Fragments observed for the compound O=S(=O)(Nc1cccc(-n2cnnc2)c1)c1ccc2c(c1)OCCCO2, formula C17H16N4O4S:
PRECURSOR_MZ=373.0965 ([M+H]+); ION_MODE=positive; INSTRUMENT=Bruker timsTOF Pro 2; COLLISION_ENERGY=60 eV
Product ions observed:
79.0423(4) 91.0424(11)(C6H5N+) 106.0533(6) 133.0639(100)(C9H9O+) 160.0748(45)
